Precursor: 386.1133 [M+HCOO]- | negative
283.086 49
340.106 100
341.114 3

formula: C15H20ClN3O4
fragments: 341.114 C15H20ClN3O4-; 340.106 C15H19ClN3O4-; 283.086 C13H16ClN2O3-
rdbe: 7
smiles: COc1cc(C(=O)N2CCCC2CN)cc(Cl)c1OCC(N)=O
instrument: Bruker timsTOF Pro 2
collision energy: 20 eV
ccs: 191.0
